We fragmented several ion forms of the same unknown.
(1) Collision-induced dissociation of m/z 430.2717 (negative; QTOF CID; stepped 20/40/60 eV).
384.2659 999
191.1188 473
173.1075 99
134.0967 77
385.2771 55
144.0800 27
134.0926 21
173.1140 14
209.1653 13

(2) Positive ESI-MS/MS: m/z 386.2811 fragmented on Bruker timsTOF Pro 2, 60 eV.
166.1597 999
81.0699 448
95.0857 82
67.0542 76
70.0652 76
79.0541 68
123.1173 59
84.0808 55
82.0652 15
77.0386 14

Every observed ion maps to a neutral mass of 385.2735 from 430.2717 as [M+HCOO]-; 385.2738 from 386.2811 as [M+H]+.
Neutral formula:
C23H35N3O2
Major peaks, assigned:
from the [M+HCOO]- precursor, 385.2771 C23H35N3O2-, 384.2659 C23H34N3O2-, 191.1188 C11H15N2O-, 173.1075 C11H13N2-, 134.0967 C9H12N-
Please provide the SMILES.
Cc1cc(C)c(NC(=O)CNC(=O)CN2CCC3(CCCCCC3)C2)c(C)c1
